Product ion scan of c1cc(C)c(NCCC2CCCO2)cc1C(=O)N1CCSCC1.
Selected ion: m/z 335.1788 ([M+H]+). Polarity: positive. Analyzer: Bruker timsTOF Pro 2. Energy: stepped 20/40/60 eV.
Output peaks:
Major [above 30% of base peak] at m/z 232.134	148.076.
Moderate [5-30%] at m/z 335.179	249.106	186.128	146.060	120.081.
Collision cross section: 181.8
